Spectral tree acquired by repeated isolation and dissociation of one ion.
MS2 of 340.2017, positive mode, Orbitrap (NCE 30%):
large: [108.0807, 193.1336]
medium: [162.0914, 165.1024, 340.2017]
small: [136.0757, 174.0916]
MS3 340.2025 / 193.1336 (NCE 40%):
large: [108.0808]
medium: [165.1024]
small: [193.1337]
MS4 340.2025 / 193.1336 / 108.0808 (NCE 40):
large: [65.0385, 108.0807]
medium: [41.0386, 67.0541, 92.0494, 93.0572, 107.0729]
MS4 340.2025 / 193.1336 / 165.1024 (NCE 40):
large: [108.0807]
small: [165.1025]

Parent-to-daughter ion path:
C20H26N3O2+, minus C9H9NO gives C11H17N2O+, minus C4H7NO gives C7H10N+
C20H26N3O2+, minus C9H9NO gives C11H17N2O+, minus C2H4 gives C9H13N2O+
Adduct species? [M+H]+. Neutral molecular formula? C20H25N3O2. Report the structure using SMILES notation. COc1ccc2c(ccn2CCCNC(=O)Cn2c(C)ccc2C)c1. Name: 2-(2,5-dimethyl-1H-pyrrol-1-yl)-N-[3-(5-methoxy-1H-indol-1-yl)propyl]acetamide.
